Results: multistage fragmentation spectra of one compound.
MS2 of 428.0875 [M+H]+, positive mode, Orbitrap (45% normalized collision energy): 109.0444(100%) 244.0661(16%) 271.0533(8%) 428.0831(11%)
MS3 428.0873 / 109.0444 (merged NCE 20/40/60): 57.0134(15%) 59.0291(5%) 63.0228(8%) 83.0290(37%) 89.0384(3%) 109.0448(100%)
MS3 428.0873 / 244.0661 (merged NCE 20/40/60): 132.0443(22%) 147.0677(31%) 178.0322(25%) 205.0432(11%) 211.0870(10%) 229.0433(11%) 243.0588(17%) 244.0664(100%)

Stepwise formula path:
C21H16F2N3O3S+, minus C14H10FN3O3S gives C7H6F+
Composition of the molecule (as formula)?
C21H15F2N3O3S
What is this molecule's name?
2-[3-(4-FLUOROPHENYL)-1,2,4-OXADIAZOL-5-YL]-N-[(4-FLUOROPHENYL)METHYL]BENZENE-1-SULFONAMIDE
Structure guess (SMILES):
c1(-c2nc(-c3ccc(F)cc3)no2)ccccc1S(=O)(=O)NCc1ccc(F)cc1
